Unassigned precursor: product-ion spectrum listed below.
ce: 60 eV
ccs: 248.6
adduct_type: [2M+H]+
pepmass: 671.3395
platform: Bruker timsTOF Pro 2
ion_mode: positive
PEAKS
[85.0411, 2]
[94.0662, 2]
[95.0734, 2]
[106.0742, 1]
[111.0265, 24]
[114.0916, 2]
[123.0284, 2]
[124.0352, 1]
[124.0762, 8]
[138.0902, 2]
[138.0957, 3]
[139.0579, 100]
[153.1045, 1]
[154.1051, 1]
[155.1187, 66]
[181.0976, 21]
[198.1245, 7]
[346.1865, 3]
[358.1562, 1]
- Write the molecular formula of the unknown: C17H25N3O2S
- Write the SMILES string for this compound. CCC(NC(=O)N1CCCC2C(=O)N(C)CC21)c1csc(C)c1
